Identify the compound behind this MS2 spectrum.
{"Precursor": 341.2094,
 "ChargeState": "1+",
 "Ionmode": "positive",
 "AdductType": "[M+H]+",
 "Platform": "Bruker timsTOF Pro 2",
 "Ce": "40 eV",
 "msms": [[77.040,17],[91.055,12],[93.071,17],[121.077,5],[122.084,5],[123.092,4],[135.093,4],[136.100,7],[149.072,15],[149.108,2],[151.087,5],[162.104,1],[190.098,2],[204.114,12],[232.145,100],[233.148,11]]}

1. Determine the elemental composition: C18H24N6O
2. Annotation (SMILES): CCc1nnc(C)cc1C(=O)N1CCCC1Cn1cc(C2CC2)nn1
